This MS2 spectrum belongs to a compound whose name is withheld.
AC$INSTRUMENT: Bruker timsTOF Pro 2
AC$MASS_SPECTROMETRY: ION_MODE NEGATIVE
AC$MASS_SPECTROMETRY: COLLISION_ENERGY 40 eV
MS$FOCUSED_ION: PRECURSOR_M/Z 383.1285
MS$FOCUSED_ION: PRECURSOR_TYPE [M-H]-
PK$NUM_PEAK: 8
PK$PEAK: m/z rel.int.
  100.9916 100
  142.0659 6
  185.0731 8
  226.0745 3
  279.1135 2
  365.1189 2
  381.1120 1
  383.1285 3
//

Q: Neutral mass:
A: 384.1353
Q: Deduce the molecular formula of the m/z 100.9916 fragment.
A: C3H2ClN2-
Q: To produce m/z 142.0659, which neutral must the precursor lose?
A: C10H12ClN3O2
Q: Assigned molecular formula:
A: C20H21ClN4O2
Q: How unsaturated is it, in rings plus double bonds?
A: 12
Q: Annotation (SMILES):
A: C(C1CC(O)C(NC(=O)c2ccc(C3(C#N)CC3)cc2)C1)n1cc(Cl)cn1
